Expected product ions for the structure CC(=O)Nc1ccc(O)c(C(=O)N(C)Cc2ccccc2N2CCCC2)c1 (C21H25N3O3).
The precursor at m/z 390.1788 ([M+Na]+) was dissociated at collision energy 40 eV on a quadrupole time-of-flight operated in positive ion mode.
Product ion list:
359.141 | 55 <C20H20N2NaO3+>
187.056 | 45
168.052 | 47
160.112 | 999 <C11H14N+>
118.067 | 82 <C8H8N+>
104.033 | 26
Collision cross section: 193.7
